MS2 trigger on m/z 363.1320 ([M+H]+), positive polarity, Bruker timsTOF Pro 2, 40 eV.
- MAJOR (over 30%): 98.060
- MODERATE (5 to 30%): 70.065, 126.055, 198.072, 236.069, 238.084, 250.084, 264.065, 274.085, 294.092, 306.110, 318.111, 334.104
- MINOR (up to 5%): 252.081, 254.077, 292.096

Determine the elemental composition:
C19H17F3N2O2
Seeing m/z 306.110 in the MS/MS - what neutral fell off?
C2H3NO
Structure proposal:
FC(F)(F)c1cc(NC(=O)C2CCC(=O)NC2)ccc1-c1ccccc1
